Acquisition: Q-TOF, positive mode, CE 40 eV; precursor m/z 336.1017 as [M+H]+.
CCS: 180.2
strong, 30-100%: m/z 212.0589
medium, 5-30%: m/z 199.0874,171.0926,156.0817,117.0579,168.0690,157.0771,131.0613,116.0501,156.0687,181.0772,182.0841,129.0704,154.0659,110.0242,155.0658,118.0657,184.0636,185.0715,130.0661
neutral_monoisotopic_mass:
335.0940
Which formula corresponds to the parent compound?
C15H17N3O4S
The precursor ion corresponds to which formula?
C15H18N3O4S+
Product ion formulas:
212.0589 C12H8N2O2+, 199.0874 C12H11N2O+, 181.0772 C12H9N2+, 171.0926 C11H11N2+, 157.0771 C10H9N2+, 117.0579 C8H7N+, 116.0501 C8H6N+, 110.0242 C5H4NO2+
Which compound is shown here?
N-ethyl-1-(5-methyl-1,2-oxazole-3-carbonyl)-2,3-dihydro-1H-indole-6-sulfonamide
2D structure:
CCNS(=O)(=O)c1ccc2c(c1)N(C(=O)c1cc(C)on1)CC2
